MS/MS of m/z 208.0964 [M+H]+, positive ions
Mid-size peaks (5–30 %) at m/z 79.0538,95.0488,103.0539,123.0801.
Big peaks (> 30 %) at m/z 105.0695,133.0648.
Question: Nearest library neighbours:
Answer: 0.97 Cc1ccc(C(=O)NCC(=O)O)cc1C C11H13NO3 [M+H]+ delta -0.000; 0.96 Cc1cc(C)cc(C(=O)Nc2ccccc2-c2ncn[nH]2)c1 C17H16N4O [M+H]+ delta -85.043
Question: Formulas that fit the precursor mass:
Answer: C11H13NO3 (-2.0 ppm), C6H14ClN5O (+2.1 ppm), C5H14N5O2P (+3.0 ppm); 4 CHNOPSFCl formulas within 5 ppm
Question: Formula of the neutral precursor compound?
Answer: C11H13NO3
Question: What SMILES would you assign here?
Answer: Cc1cc(C)cc(C(=O)NCC(=O)O)c1
Question: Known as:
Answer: 3,5-dimethylbenzoic acid glycine
Question: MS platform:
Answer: Orbitrap ID-X
Question: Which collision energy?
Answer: NCE 15/20/60 merged
